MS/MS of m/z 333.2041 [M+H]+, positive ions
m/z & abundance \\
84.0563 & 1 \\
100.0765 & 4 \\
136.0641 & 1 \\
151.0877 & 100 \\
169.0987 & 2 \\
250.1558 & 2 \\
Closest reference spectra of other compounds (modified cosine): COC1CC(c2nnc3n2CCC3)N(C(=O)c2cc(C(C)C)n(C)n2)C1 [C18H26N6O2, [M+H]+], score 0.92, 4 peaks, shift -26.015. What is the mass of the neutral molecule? 332.1961. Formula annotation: C16H24N6O2. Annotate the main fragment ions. 151.0877 C8H11N2O+; 100.0765 C5H10NO+. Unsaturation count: 8. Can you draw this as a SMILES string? COC1CC(c2nncn2C)N(C(=O)c2cc(C(C)(C)C)n[nH]2)C1. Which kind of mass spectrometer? Bruker timsTOF Pro 2. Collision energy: 40 eV. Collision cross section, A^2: 186.9.
